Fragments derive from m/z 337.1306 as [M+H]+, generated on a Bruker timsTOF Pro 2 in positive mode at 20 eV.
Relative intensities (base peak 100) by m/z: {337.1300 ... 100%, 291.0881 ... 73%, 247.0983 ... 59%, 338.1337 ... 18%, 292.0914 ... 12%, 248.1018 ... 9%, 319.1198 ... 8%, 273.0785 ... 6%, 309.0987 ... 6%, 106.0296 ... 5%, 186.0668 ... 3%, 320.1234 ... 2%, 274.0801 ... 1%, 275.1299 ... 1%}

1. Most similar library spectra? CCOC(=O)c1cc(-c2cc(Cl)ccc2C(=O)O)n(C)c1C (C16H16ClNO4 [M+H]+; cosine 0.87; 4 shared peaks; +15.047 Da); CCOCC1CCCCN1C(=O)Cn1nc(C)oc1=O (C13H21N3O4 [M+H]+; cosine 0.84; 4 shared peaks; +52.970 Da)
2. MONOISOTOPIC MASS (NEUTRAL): 336.1222
3. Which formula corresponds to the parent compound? C18H16N4O3
4. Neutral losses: H2O (water) to 319.1198; C2H4 (ethylene) to 309.0987; C2H6O (ethanol) to 291.0881
5. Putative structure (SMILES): CCOC(=O)c1ccn(-c2ccccc2NC(=O)c2ccncc2)n1
